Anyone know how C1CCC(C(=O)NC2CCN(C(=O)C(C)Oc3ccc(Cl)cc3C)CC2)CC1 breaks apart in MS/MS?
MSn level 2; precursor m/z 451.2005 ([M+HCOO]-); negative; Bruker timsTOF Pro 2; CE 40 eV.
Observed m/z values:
Peak|m/e|Intensity %|annotation
1|141.0107|100|C7H6ClO-
2|209.1665|34|C12H21N2O-
3|195.0243|13|
4|195.0180|9|
5|195.0208|6|
6|405.1919|4|C22H30ClN2O3-
7|141.0446|2|
CCS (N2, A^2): 216.1
